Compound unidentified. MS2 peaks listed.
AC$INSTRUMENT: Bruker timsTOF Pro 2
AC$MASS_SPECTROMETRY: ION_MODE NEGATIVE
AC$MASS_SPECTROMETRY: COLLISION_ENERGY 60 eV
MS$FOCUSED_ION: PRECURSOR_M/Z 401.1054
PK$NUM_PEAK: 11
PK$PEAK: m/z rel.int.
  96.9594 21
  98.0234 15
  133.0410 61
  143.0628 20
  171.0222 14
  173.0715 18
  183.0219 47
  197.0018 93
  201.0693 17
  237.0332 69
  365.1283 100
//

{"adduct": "[M+Cl]-", "neutral_mass": "366.1362", "precursor_ion": "C16H22ClN4O4S-", "fragments": "365.1283 C16H21N4O4S-, 237.0332 C10H9N2O3S-, 133.0410 C7H5N2O-", "neutral_losses": "ClH (hydrogen chloride) to 365.1283", "formula": "C16H22N4O4S", "rdbe": "8", "groups": "amide, lactam, secondary amine, sulfonamide, benzene ring, piperazine", "smiles": "CC1CNCCN1C(=O)C1CC(=O)N(c2cccc(S(N)(=O)=O)c2)C1"}
